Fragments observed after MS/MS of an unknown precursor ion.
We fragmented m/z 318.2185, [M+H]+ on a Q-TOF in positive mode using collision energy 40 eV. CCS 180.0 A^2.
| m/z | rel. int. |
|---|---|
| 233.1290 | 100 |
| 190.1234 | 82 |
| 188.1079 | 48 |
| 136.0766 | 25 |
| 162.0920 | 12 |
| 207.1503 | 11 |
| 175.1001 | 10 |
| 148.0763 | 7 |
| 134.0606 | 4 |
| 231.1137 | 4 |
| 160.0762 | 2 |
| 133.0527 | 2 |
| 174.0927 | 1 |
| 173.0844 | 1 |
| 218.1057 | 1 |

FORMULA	C18H27N3O2
SMILES	COc1cccc(N2CCC(CNC(=O)NC3CCCC3)C2)c1
NAME	1-cyclopentyl-3-{[1-(3-methoxyphenyl)pyrrolidin-3-yl]methyl}urea
